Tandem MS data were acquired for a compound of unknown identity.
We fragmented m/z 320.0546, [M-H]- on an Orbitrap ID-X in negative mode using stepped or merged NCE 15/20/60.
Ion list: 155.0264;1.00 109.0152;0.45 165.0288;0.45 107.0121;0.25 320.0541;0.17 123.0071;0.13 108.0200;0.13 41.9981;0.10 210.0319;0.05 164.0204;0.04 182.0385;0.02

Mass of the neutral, [M-H]- basis: 320.0546 + 1.0073 = 321.0619 Da
Of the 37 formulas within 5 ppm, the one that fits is C13H12ClN5O3 (-3.1 ppm, RDBE 10).
Working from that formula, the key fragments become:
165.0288 C5H3N5O2-, loss of C8H8ClO
164.0204 C5H2N5O2-, loss of C8H9ClO
155.0264 C8H8ClO-, loss of C5H3N5O2
109.0152 C3HN4O-, loss of C10H10ClNO2
Substructures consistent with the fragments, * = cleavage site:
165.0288 *Cc1nc(-c2nonc2N)no1
164.0204 *Cc1nc(-c2nonc2N)no1
155.0264 *Oc1cc(C)c(Cl)c(C)c1
The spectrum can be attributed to 4-{5-[(4-chloro-3,5-dimethylphenoxy)methyl]-1,2,4-oxadiazol-3-yl}-1,2,5-oxadiazol-3-amine, C13H12ClN5O3, Cc1cc(OCc2nc(-c3nonc3N)no2)cc(C)c1Cl.
